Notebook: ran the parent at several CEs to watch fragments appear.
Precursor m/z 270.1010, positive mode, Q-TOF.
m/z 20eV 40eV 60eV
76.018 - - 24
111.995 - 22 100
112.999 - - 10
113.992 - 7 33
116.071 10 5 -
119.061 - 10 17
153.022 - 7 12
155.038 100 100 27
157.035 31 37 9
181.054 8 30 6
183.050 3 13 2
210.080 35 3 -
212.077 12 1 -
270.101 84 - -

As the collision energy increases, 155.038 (C7H8ClN2+) gives way to 111.995 (C5H3ClN+) as the dominant ion.
State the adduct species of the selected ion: [M+H]+
Formula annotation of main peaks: 210.080 C10H13ClN3+, 181.054 C9H10ClN2+, 155.038 C7H8ClN2+, 153.022 C7H6ClN2+, 119.061 C7H7N2+, 116.071 C5H10NO2+, 111.995 C5H3ClN+, 76.018 C5H2N+
Identify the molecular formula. C12H16ClN3O2
Tentative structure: O=C(O)CCN1CCN(c2ccc(Cl)cn2)CC1
